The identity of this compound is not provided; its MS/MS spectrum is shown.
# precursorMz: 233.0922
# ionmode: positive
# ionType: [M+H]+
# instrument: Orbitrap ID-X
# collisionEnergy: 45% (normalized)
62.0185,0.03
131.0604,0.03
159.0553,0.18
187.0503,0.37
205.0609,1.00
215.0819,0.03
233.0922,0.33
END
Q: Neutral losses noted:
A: C2H4 (ethylene) to 205.0609
Q: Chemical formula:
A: C12H12N2O3
Q: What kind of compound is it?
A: Organoheterocyclic compounds > Diazanaphthalenes > Naphthyridines
Q: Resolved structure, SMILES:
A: CCn1cc(C(=O)O)c(=O)c2ccc(C)nc21
Q: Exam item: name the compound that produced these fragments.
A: nalidixic acid
